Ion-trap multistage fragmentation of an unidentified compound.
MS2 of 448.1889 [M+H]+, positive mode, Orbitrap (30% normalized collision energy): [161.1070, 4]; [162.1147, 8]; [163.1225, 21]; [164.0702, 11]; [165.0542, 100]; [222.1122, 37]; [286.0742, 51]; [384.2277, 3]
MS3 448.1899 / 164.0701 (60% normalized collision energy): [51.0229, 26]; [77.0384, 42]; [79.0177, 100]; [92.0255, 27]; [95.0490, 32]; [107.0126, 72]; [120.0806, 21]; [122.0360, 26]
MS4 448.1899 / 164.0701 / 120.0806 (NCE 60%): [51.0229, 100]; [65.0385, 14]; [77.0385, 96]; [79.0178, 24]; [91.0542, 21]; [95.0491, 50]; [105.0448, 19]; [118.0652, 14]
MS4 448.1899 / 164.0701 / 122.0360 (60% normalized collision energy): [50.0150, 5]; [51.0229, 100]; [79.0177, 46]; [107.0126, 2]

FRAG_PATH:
C22H30N3O5S+, minus C13H20N2O3S gives C9H10NO2+, minus CO2 gives C8H10N+
C22H30N3O5S+, minus C13H20N2O3S gives C9H10NO2+, minus C2H4N gives C7H6O2+
Formula: C22H29N3O5S
Smiles: COc1cc(OC)cc(C(=O)NCCCS(=O)(=O)N2CCN(c3ccccc3)CC2)c1
